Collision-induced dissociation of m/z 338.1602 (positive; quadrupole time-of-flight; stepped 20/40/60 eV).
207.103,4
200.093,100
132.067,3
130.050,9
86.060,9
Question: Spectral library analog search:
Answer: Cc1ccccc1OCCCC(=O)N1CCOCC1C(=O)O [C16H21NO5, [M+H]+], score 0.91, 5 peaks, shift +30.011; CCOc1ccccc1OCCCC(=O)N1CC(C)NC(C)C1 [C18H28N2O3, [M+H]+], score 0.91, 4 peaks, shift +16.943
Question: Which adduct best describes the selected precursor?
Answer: [M+H]+
Question: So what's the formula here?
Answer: C17H23NO6
Question: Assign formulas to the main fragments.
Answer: 200.093 C9H14NO4+; 130.050 C5H8NO3+; 86.060 C4H8NO+
Question: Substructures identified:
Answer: carboxylic acid; amide; benzene ring; morpholine
Question: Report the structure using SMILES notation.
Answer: CCOc1ccccc1OCCCC(=O)N1CCOCC1C(=O)O
